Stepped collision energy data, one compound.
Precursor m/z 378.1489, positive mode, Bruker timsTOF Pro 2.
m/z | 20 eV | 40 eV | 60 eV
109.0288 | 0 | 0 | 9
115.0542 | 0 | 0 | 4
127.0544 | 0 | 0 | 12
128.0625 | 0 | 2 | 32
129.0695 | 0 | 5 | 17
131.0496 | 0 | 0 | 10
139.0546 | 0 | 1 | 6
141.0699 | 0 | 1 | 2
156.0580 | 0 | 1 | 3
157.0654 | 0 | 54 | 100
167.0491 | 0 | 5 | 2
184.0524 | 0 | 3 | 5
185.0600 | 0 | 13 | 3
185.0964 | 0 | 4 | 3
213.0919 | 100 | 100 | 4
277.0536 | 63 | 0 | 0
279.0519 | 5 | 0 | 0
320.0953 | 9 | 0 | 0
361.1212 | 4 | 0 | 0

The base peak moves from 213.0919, C14H13O2+, at the lowest energy to 157.0654, C11H9O+, at the highest.
Precursor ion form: [M+NH4]+
Dominant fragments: 277.0536 C14H13O4S+; 213.0919 C14H13O2+; 185.0600 C12H9O2+; 157.0654 C11H9O+
What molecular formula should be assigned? C18H20N2O4S
Which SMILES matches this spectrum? CCOc1ccc(Oc2ccc(S(=O)(=O)NC(C)CC#N)cc2)cc1
